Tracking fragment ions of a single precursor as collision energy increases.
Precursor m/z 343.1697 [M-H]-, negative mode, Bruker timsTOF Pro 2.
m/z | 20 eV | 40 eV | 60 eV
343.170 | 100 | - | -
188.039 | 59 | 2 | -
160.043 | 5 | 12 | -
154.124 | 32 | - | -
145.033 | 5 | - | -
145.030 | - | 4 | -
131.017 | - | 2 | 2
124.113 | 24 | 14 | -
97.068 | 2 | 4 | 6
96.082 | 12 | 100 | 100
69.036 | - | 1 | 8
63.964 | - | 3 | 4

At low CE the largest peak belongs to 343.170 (C16H27N2O4S-); by high CE, 96.082 (C6H10N-) is largest.
For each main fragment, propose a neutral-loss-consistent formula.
188.039 C7H10NO3S-; 160.043 C6H10NO2S-; 154.124 C9H16NO-; 124.113 C8H14N-; 96.082 C6H10N-
Top-ranked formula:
C16H28N2O4S
Annotation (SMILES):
O=C(NCC1CCS(=O)(=O)CC1)N1CCOCC(C2CCC2)C1
